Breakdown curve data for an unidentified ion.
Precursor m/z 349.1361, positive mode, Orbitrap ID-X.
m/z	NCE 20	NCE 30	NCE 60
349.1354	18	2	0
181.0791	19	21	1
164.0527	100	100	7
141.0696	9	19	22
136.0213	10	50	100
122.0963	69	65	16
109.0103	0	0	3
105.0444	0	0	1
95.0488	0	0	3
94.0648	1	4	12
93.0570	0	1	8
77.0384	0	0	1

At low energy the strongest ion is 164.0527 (C9H10NS+), but at high energy 136.0213 (C7H6NS+) outgrows it.
- What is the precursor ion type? [M+H]+
- Fragment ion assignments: 181.0791 C9H13N2S+; 164.0527 C9H10NS+; 141.0696 C11H9+; 136.0213 C7H6NS+; 122.0963 C8H12N+; 94.0648 C6H8N+
- Give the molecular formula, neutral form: C21H20N2OS
- What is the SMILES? CCN(C(=S)NC(=O)Cc1cccc2ccccc12)c1ccccc1
